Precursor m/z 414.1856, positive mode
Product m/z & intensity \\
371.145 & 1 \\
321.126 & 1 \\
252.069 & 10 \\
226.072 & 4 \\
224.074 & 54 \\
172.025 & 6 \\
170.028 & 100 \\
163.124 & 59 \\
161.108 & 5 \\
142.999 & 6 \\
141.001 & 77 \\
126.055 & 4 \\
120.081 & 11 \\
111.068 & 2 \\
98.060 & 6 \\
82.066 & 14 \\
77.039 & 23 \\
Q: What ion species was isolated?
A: [M+H]+
Q: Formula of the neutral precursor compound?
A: C22H27N3O3S
Q: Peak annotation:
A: 224.074 C11H14NO2S+, 170.028 C7H8NO2S+, 163.124 C10H15N2+, 141.001 C6H5O2S+, 77.039 C6H5+
Q: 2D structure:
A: O=C(C1CCN(S(=O)(=O)c2ccccc2)CC1)N1CCN(c2ccccc2)CC1
Q: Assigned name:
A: 1-[1-(benzenesulfonyl)piperidine-4-carbonyl]-4-phenylpiperazine
Q: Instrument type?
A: Bruker timsTOF Pro 2
Q: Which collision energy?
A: 40 eV
Q: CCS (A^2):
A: 190.7
